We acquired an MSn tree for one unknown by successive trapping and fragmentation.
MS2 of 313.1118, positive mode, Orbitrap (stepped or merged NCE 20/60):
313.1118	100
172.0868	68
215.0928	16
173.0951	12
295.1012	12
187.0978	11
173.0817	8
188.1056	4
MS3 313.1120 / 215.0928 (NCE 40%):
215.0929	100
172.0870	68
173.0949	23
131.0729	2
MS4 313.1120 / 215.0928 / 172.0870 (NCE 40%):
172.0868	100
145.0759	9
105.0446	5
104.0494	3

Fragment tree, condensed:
C16H17N4OS+, minus C5H6S gives C11H11N4O+, minus CHNO gives C10H10N3+
Adduct: [M+H]+
Formula: C16H16N4OS
Smiles: Cn1nc(-c2ccncc2)cc1CNC(=O)Cc1cccs1
